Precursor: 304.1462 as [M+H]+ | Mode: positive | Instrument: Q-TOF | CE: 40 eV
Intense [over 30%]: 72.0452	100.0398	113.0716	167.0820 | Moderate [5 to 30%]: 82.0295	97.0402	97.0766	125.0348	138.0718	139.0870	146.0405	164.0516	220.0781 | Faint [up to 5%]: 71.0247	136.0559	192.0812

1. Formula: C16H18FN3O2
2. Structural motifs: amide, benzene ring, aryl fluoride
3. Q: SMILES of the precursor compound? CC(C)c1nnc(CCC(=O)N2CCc3ccc(F)cc32)o1
4. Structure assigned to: 1-(6-fluoro-2,3-dihydro-1H-indol-1-yl)-3-[5-(propan-2-yl)-1,3,4-oxadiazol-2-yl]propan-1-one
